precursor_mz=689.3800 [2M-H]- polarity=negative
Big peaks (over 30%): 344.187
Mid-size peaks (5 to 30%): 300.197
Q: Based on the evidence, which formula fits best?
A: C20H27NO4
Q: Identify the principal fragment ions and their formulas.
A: 344.187 C20H26NO4-; 300.197 C19H26NO2-
Q: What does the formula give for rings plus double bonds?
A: 8
Q: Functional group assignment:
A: carboxylic acid, amide, benzene ring, piperidine
Q: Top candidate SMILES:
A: O=C(O)c1ccccc1CC1CCN(C(=O)CCC2CCOC2)CC1
Q: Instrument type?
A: Bruker timsTOF Pro 2
Q: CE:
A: 40 eV
Q: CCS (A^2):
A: 263.1
